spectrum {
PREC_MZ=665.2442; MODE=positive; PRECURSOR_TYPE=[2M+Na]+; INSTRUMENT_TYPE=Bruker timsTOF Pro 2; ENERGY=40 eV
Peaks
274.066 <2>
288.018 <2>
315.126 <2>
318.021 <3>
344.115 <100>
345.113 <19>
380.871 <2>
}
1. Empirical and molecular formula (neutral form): C14H19N5O2S
